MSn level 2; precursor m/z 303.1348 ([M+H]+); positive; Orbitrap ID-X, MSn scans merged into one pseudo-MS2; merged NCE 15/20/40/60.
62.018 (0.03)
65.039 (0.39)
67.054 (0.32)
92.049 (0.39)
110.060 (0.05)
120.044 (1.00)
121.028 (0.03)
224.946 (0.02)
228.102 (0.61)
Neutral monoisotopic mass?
302.1267
Empirical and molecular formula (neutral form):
C16H18N2O4
Label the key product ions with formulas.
228.102 C14H14NO2+, 120.044 C7H6NO+, 92.049 C6H6N+, 67.054 C5H7+, 65.039 C5H5+
What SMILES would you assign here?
O=C(O)CNC(=O)c1ccc(NC(=O)CC2C=CCC2)cc1
